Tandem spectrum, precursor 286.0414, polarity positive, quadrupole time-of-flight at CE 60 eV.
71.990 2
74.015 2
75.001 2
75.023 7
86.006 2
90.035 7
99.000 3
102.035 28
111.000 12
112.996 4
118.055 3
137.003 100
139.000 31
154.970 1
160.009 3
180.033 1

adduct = [M+H]+
neutral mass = 285.0339
formula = C11H12ClN3O2S
fragments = 111.000 C6H4Cl+, 75.023 C6H3+
smiles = OCC(O)CNc1nnc(-c2ccccc2Cl)s1
